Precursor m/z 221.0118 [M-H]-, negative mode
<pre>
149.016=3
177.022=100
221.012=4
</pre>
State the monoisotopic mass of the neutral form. 222.0196
Neutral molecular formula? C10H7ClN2O2
Peak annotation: 177.022 C9H6ClN2-
Write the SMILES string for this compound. O=C(O)c1cn[nH]c1-c1cccc(Cl)c1
Name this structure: 5-(3-chlorophenyl)-1H-pyrazole-4-carboxylic acid
Which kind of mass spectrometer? Orbitrap ID-X
Collision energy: NCE 30%
